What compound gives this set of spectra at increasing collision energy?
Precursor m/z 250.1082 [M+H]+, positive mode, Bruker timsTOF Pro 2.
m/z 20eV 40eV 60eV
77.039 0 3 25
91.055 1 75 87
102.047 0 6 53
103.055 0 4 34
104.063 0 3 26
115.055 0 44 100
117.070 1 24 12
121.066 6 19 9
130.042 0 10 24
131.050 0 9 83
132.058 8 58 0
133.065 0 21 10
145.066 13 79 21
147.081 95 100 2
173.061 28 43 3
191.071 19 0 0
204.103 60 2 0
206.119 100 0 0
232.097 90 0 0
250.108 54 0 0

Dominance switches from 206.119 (C12H16NO2+) to 115.055 (C9H7+) across the collision energy range.
{"fragments": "232.097 C13H14NO3+; 206.119 C12H16NO2+; 204.103 C12H14NO2+; 191.071 C11H11O3+; 173.061 C11H9O2+; 147.081 C10H11O+; 145.066 C10H9O+; 133.065 C9H9O+", "formula": "C13H15NO4", "smiles": "COc1ccc(C2C(C(=O)O)CC(=O)N2C)cc1", "name": "2-(4-methoxyphenyl)-1-methyl-5-oxopyrrolidine-3-carboxylic acid"}
